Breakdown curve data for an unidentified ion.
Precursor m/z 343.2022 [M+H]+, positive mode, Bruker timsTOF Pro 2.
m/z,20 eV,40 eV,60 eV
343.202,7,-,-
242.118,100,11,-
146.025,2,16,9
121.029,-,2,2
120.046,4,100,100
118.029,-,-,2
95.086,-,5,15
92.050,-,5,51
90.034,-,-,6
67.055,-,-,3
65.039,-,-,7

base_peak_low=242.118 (C15H16NO2+); base_peak_high=120.046 (C7H6NO+)
Which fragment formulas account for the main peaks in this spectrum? 242.118 C15H16NO2+, 146.025 C8H4NO2+, 120.046 C7H6NO+, 95.086 C7H11+, 92.050 C6H6N+. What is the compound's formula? C20H26N2O3. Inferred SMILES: O=C(CC1=CCCCC1)Nc1ccc(C(=O)NC2CCOCC2)cc1. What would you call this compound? 4-[2-(cyclohex-1-en-1-yl)acetamido]-N-(oxan-4-yl)benzamide.
